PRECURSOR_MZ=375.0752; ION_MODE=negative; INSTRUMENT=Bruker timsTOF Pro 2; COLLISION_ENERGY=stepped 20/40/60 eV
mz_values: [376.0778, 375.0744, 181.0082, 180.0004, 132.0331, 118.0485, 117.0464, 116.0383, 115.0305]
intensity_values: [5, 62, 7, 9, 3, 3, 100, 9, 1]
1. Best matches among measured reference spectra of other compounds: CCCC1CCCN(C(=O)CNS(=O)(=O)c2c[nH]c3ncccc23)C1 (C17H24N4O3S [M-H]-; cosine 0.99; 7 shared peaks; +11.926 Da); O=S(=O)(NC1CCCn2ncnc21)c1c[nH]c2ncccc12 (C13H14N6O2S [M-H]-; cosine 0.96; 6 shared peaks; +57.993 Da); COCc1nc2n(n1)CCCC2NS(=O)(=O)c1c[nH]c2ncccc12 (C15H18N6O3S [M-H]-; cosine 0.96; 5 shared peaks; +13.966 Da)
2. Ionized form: [M-H]-
3. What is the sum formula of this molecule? C14H15F3N4O3S
4. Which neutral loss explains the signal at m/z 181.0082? C7H9F3N2O
5. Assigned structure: O=C1C(NS(=O)(=O)c2c[nH]c3ncccc23)CCCN1CC(F)(F)F
